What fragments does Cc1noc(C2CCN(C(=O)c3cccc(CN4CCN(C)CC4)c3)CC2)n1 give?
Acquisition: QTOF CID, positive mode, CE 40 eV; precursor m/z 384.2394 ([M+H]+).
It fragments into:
big peaks [30-100%]: [119.050]
mid-size peaks [5-30%]: [217.134 91.055 99.092 384.240 98.084 174.092]
